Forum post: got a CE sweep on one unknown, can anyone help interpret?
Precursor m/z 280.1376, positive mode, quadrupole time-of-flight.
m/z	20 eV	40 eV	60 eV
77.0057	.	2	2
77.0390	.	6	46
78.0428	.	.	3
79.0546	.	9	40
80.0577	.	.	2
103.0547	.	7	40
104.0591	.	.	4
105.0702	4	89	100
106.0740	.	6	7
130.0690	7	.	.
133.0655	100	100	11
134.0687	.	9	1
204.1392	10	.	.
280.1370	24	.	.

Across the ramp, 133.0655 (C9H9O+) is the base peak at the low end and 105.0702 (C8H9+) at the high end.
adduct: [M+H]+
formula: C15H21NO2S
smiles: Cc1cccc(C(=O)N2CCS(=O)C(C)(C)C2)c1C
